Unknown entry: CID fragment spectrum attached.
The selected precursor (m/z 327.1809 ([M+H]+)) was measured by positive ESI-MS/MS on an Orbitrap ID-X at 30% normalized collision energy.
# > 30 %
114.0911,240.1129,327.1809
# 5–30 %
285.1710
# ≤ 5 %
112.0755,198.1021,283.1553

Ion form [M+H]+; neutral M computed as 327.1809 - 1.0073 = 326.1736.
Candidates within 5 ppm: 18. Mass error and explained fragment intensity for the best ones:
C10H26N6O4S 0.0 ppm, 100%
C18H22N4O2 -2.0 ppm, 100%
C11H19FN10O +2.7 ppm, 100%
Coverage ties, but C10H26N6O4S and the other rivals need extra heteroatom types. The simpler C18H22N4O2 is right (-2.0 ppm; RDBE 10).
The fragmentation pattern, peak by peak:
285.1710 C16H21N4O+, loss of C2H2O
283.1553 C16H19N4O+, loss of C2H4O
240.1129 C14H14N3O+, loss of morpholine (C4H9NO)
114.0911 C6H12NO+, loss of C12H11N3O
Our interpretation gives 1-[2-methyl-4-(2-morpholin-4-ylethyl)-4H-pyrazolo[1,5-a]benzimidazol-3-yl]ethanone (C18H22N4O2): CC(=O)c1c(C)nn2c3ccccc3n(CCN3CCOCC3)c12
